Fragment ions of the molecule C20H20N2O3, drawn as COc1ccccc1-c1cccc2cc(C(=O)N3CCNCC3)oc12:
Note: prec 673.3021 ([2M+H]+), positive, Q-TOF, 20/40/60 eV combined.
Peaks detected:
W (≤ 5 %)	195.081, 223.076
M (5–30 %)	294.113
S (> 30 %)	251.071, 337.155
